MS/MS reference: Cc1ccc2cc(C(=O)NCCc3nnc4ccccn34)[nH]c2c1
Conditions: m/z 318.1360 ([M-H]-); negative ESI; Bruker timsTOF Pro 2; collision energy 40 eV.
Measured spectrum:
{"mz_array": [173.0702, 132.0561, 130.0673, 103.0304, 95.0495, 91.0295],
 "intensity_array": [41, 100, 14, 79, 10, 18],
 "label": ["C10H9N2O-", "C7H6N3-", "C9H8N-", "C6H3N2-", "", ""]}
